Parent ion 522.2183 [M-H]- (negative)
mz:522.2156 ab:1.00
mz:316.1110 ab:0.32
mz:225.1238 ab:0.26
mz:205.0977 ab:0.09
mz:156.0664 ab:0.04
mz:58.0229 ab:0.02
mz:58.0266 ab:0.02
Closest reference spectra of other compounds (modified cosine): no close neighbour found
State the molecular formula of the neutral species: C27H33N5O4S
Substructures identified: amide; alcohol; nitrile; benzene ring; pyrrolidine; thiazole
Structure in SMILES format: Cc1ncsc1-c1ccc(CNC(=O)C2CC(O)CN2C(=O)C(NC(=O)C2(C#N)CC2)C(C)(C)C)cc1
Instrument: Orbitrap ID-X
Which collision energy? NCE 20%
